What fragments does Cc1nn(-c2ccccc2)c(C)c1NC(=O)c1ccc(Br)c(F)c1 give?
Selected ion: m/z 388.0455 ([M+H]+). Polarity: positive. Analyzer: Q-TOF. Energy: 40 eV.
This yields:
118.0658:162 130.0659:74 144.0818:67 170.0846:42 171.0925:132 172.9408:87 186.1029:50 187.1111:117 200.9356:999 370.0367:179 388.0460:249
